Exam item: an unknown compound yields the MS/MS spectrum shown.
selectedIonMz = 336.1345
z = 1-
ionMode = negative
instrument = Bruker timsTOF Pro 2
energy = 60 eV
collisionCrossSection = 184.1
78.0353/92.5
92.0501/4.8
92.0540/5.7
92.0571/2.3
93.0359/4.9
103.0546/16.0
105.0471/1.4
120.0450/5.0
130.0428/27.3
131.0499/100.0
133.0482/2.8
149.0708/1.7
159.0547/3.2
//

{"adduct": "[M-H]-", "formula": "C19H19N3O3", "groups": "amide; benzene ring; pyridine", "smiles": "O=C(CCNC(=O)C1=Cc2ccccc2OC1)NCc1ccncc1", "name": "3-[(2H-chromen-3-yl)formamido]-N-[(pyridin-4-yl)methyl]propanamide"}
